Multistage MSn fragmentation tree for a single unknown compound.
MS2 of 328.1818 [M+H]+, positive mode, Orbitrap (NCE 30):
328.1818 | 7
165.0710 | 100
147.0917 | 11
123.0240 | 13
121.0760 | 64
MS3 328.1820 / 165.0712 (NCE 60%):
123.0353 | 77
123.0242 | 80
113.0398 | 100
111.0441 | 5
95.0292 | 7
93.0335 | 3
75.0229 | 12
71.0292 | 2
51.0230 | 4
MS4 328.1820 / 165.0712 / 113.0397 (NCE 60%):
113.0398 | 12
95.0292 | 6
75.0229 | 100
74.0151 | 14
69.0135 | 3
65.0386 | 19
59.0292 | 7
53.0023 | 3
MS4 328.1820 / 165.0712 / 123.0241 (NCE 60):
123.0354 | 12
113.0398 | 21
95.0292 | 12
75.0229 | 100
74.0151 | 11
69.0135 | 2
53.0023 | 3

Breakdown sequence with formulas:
C19H23FN3O+, minus C9H13N3 gives C10H10FO+, minus C4H4 gives C6H6FO+
C19H23FN3O+, minus C9H13N3 gives C10H10FO+, minus C3H6 gives C7H4FO+
Formula: C19H22FN3O
Class: Carbonyl compounds
Smiles: O=C(CCCN1CCN(c2ccccn2)CC1)c1ccc(F)cc1
Name: Azaperone
